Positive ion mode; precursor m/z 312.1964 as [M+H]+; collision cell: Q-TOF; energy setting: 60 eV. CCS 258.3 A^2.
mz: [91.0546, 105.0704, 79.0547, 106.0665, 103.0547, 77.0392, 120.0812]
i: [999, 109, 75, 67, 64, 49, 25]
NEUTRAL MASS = 311.1885
FORMULA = C20H25NO2
FRAGMENTS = 106.0665 C7H8N+; 105.0704 C8H9+; 103.0547 C8H7+; 91.0546 C7H7+; 79.0547 C6H7+; 77.0392 C6H5+
DIAGNOSTIC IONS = 91.0546 = benzyl/tropylium; 77.0392 = phenyl
GROUPS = amide; methoxy; benzene ring
SMILES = COC(C(=O)NCC(c1ccccc1)C(C)C)c1ccccc1
